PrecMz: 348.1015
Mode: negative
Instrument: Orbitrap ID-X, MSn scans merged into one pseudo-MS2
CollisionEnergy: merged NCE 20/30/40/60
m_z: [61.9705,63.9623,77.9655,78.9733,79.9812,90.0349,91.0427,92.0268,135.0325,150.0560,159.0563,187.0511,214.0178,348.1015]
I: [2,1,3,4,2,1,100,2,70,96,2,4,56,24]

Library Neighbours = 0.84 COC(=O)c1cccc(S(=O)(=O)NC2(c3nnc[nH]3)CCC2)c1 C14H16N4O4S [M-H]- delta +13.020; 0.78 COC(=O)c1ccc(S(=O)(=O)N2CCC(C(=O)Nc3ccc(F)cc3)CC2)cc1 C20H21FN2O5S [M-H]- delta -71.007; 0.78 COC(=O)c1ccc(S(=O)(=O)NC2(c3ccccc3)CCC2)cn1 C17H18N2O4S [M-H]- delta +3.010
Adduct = [M-H]-
Formula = C16H19N3O4S
Fragments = 214.0178 C8H8NO4S-; 91.0427 C6H5N-; 78.9733 HNO2S-
Rdbe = 9
Smiles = COC(=O)c1ccc(S(=O)(=O)NCc2cnn3c2CCCC3)cc1
